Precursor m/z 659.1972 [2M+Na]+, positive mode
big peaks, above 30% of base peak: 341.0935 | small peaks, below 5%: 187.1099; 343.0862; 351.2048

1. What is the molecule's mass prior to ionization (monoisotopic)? 318.1038
2. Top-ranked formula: C16H18N2O3S
3. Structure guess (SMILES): Cc1cnc(C(C)(C)NC(=O)c2ccc3c(c2)OCCO3)s1
4. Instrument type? Bruker timsTOF Pro 2
5. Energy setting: stepped 20/40/60 eV
6. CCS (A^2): 257.1
